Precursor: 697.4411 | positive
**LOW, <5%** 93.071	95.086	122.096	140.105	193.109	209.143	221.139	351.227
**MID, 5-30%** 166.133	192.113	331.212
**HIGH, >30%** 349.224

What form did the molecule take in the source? [2M+H]+
So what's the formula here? C18H28N4O3
Major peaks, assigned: 349.224 C18H29N4O3+; 192.113 C10H14N3O+; 166.133 C9H16N3+
Propose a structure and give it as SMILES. Cn1cc(NC(=O)NCC2CC3CC2C(O)C3O)c(C2CCCC2)n1
Instrument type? Bruker timsTOF Pro 2
CE: 20/40/60 eV combined
CCS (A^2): 271.5
